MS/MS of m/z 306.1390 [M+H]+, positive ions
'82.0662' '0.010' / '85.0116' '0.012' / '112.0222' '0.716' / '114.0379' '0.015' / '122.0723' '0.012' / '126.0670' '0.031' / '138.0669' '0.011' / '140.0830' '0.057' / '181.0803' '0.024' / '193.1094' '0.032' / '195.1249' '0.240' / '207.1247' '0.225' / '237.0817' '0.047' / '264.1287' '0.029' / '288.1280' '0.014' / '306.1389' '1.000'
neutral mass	305.1310
formula	C14H19N5OS
smiles	CC(=O)Nc1ccn(C2CCN(Cc3scnc3C)C2)n1
name	N-(1-{1-[(4-methyl-1,3-thiazol-5-yl)methyl]pyrrolidin-3-yl}-1H-pyrazol-3-yl)acetamide
instrument	Bruker timsTOF Pro 2
collision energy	20 eV
ccs	167.9
